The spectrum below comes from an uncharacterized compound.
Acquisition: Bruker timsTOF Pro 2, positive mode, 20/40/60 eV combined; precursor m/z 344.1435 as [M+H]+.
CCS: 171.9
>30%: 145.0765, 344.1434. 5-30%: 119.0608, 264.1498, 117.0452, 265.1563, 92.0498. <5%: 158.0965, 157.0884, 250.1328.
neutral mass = 343.1354
precursor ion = C18H22N3O2S+
fragments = 265.1563 C17H19N3+; 264.1498 C17H18N3+; 145.0765 C9H9N2+; 119.0608 C7H7N2+; 117.0452 C7H5N2+
formula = C18H21N3O2S
rdbe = 10
groups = aniline nitrogen; benzene ring; pyridine; imidazole
smiles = C(c1cccc(NCc2cn3c(C)cccc3n2)c1C)S(C)(=O)=O
name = 3-(methanesulfonylmethyl)-2-methyl-N-({5-methylimidazo[1,2-a]pyridin-2-yl}methyl)aniline
